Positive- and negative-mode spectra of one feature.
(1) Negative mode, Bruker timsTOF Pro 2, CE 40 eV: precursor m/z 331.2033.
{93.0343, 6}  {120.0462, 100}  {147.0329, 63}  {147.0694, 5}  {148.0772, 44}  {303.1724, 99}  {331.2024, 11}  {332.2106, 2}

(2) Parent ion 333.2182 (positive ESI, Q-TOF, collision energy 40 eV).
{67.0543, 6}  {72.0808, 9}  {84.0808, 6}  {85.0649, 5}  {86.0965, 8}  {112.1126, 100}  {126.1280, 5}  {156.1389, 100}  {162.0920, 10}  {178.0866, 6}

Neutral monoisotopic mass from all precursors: 332.2106 from 331.2033 as [M-H]-; 332.2109 from 333.2182 as [M+H]+.
1. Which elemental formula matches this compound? C19H28N2O3
2. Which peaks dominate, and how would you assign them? from the [M-H]- precursor, 303.1724 C17H23N2O3-; 148.0772 C9H10NO-; 147.0329 C8H5NO2-; 120.0462 C7H6NO-; 93.0343 C6H5O-
3. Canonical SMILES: CC(C)C(NC1CCOCC1)C(=O)Nc1ccc2c(c1)CCCO2
